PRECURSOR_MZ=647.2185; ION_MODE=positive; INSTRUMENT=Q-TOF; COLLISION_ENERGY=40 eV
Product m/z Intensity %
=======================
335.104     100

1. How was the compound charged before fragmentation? [2M+Na]+
2. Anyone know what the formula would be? C14H20N2O4S
